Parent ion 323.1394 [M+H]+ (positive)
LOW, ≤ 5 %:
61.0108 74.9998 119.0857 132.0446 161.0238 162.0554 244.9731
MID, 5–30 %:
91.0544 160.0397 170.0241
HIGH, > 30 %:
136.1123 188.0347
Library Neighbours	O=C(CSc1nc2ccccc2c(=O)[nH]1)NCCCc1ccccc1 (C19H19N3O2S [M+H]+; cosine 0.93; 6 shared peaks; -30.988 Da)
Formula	C19H18N2O3
Precursor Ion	C19H19N2O3+
Groups	amide, phenol, nitrile, benzene ring
Name	TYRPHOSTIN AG 555
Smiles	N#CC(=Cc1ccc(O)c(O)c1)C(=O)NCCCc1ccccc1
Instrument	Orbitrap ID-X
Collision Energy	30% (normalized)
